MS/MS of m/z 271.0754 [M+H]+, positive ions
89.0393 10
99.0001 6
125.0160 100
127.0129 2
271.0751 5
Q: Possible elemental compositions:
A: C11H12ClFN4O (-0.9 ppm), C14H11ClN4 (+3.3 ppm), C9H16F2N2OS2 (+3.4 ppm), C11H14F4OS (-7.5 ppm), C10H17F2O2PS (+9.7 ppm); 38 CHNOPSFCl formulas within 10 ppm
Q: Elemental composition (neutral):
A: C14H11ClN4
Q: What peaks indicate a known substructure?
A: 125.0160 = chlorobenzyl
Q: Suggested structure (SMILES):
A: Clc1ccc(Cn2ccnc2-c2cnccn2)cc1
Q: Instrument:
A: Bruker timsTOF Pro 2
Q: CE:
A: 20/40/60 eV combined
Q: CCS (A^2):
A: 159.7
